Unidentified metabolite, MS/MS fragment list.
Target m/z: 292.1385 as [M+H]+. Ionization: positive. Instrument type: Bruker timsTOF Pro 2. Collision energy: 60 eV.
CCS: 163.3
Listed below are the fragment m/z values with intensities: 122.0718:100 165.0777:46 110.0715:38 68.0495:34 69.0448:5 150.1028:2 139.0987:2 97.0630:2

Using [M+H]+, the arithmetic 292.1385 - 1.0073 gives 291.1312 Da for M.
10 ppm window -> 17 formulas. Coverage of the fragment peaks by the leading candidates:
C11H16F3N5O +1.8 ppm, 100%
C9H21N7S2 +4.3 ppm, 100%
C13H17N5O3 -6.6 ppm, 100%
Tie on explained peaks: C11H16F3N5O vs C9H21N7S2. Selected C11H16F3N5O at +1.8 ppm, RDBE 5.
Assigned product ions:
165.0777 C7H9N4O+, loss of C4H8F3N
122.0718 C6H8N3+, loss of C5H9F3N2O
110.0715 C5H8N3+, loss of C6H9F3N2O
69.0448 C3H5N2+, loss of C8H12F3N3O
Annotated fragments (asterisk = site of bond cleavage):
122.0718 *c1nnc(C2CCC2)n1*
So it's Cn1c(CNC(=O)NCC(F)(F)F)nnc1C1CCC1, which fits C11H16F3N5O.
